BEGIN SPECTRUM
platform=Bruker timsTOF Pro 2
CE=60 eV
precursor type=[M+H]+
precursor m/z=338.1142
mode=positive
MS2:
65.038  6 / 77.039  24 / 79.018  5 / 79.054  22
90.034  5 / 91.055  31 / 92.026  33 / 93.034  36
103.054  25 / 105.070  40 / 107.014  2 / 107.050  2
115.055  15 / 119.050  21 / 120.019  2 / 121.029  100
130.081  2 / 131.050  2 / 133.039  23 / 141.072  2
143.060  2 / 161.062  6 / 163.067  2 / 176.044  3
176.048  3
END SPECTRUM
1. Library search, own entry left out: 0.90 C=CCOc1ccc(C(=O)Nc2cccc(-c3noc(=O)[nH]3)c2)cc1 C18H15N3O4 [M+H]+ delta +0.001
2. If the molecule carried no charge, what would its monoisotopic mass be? 337.1063
3. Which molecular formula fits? C18H15N3O4
4. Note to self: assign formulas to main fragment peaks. 121.029 C7H5O2+; 105.070 C8H9+; 93.034 C6H5O+
5. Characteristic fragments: 77.039 = phenyl
6. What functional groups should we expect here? amide, benzene ring
7. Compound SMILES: C=CCOc1ccc(C(=O)Nc2ccc(-c3noc(=O)[nH]3)cc2)cc1
